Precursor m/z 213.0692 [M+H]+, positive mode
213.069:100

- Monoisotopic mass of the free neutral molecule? 212.0619
- Chemical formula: C9H12N2O2S
- Instrument: Orbitrap ID-X
- Collision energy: NCE 20
